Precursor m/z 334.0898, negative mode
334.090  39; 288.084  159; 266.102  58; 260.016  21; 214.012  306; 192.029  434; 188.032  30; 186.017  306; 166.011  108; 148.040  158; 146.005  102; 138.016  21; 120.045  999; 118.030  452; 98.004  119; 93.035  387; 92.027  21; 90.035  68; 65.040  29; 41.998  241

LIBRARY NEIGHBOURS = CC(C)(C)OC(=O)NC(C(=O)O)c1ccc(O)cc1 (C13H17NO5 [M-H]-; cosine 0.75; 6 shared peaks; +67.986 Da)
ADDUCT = [M+HCOO]-
FORMULA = C13H14F3NO3
SMILES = CC(C)(C)OC(=O)Nc1cc(C=O)cc(C(F)(F)F)c1
INSTRUMENT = Orbitrap ID-X, MSn scans merged into one pseudo-MS2
COLLISION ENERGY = stepped or merged NCE 20/30/40/60
